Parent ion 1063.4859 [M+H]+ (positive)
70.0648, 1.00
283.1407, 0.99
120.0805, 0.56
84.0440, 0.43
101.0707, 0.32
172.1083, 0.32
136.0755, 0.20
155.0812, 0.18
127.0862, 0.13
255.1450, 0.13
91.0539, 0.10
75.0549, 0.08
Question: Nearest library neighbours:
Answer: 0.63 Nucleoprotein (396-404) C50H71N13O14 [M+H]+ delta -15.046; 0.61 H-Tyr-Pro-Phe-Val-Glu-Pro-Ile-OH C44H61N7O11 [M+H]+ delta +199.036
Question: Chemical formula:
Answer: C54H66N10O13
Question: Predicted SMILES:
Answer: CC(NC(=O)C(Cc1ccccc1)NC(=O)C(CCC(N)=O)NC(=O)CNC(=O)C1CCCN1C(=O)C(Cc1ccccc1)NC(=O)C(N)Cc1ccc(O)cc1)C(=O)NC(Cc1ccccc1)C(=O)NC(CO)C(=O)O
Question: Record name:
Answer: chemerin C-terminal peptide
Question: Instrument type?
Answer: Orbitrap ID-X
Question: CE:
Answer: merged NCE 20/30/60
